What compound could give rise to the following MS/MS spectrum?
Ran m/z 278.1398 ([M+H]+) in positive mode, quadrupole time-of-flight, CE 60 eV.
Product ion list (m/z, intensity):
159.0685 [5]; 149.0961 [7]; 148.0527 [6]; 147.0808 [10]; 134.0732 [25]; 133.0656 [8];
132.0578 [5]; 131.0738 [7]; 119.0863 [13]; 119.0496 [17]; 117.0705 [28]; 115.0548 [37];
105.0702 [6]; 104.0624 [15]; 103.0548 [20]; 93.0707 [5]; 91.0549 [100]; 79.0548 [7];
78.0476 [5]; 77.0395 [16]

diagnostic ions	91.0549 = benzyl/tropylium; 77.0395 = phenyl
formula	C15H19NO4
rdbe	7
groups	carboxylic acid; amide; methoxy; benzene ring
smiles	COc1cc(CCNC(=O)C2(C(=O)O)CC2)ccc1C
